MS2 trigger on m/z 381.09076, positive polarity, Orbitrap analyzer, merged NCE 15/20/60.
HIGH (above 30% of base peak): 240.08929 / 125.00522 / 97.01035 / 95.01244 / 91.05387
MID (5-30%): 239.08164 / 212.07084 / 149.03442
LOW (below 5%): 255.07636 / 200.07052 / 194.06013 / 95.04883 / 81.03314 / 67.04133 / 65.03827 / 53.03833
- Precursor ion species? [M+H]+
- Composition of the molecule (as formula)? C20H16N2O4S
- Output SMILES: O=S(=O)(c1ccccc1)c1nc(-c2ccco2)oc1NCc1ccccc1
